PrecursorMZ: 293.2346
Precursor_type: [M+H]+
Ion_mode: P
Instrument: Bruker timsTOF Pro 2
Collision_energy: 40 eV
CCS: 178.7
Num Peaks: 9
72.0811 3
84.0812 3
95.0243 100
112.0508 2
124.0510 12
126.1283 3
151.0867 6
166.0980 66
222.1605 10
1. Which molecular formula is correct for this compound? C16H28N4O
2. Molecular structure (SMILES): CC(CNC(=O)c1cnn(C(C)(C)C)c1)CN1CCCC1
